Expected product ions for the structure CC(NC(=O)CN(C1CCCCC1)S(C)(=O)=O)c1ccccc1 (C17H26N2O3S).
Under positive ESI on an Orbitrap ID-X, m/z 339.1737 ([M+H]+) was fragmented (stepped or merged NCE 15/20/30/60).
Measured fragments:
57.0445:25 | 91.0538:22 | 105.0696:852 | 108.0110:100 | 121.0645:28 | 135.0914:29 | 153.0328:999 | 203.1180:113 | 235.1109:76 | 257.0961:48 | 339.1704:52
